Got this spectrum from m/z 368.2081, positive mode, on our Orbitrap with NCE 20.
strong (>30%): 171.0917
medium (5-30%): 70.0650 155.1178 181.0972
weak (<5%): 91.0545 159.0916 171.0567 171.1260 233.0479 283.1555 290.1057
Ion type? [M+H]+
Possible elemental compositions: C20H25N5O2 (0.0 ppm), C12H29N7O4S (+1.8 ppm), C15H26ClN9 (+2.3 ppm), C17H26FN5O3 (-3.1 ppm), C17H31F2NO3S (+4.2 ppm); 18 CHNOPSFCl formulas within 5 ppm
Identify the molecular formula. C20H25N5O2
Main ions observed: 171.0917 C11H11N2+; 155.1178 C8H15N2O+; 70.0650 C4H8N+
Which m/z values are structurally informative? 91.0545 = benzyl/tropylium; 70.0650 = pyrrolinium (proline/pyrrolidine immonium)
Molecular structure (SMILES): O=C(NC1CC1)C1CCCN1C(=O)NCc1cnn(Cc2ccccc2)c1
